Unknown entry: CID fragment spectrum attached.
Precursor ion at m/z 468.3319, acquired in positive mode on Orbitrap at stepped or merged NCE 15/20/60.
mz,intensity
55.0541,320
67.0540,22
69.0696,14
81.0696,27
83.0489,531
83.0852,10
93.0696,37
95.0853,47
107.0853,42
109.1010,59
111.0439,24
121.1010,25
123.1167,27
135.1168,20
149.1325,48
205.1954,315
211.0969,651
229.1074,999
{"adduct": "[M+NH4]+", "fragments": "229.1074 C11H17O5+; 211.0969 C11H15O4+; 205.1954 C15H25+; 149.1325 C11H17+; 109.1010 C8H13+; 95.0853 C7H11+; 83.0489 C5H7O+; 55.0541 C4H7+", "formula": "C26H42O6", "smiles": "C1CC(C(C)(C)OC2OC(C)C(O)C(O)C2OC(=O)C(C)=CC)CC2C(=C)CCCC12C"}
